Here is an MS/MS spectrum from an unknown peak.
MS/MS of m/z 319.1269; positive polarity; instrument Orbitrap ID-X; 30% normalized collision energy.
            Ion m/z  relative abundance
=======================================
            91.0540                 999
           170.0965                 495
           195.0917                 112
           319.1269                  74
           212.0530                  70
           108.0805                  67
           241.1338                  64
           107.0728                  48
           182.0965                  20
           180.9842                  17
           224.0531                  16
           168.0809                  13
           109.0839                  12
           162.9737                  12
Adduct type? [M+H]+. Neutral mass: 318.1191. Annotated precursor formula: C20H19N2S+. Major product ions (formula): 212.0530 C13H10NS+; 170.0965 C12H12N+; 91.0540 C7H7+. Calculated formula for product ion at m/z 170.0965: C12H12N+. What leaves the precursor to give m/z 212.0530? C7H9N. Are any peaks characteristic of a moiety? 91.0540 = benzyl/tropylium. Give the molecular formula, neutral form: C20H18N2S. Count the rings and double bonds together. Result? 13. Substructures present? aniline nitrogen; benzene ring. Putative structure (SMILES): S=C(NCc1ccccc1)Nc1ccc(-c2ccccc2)cc1.
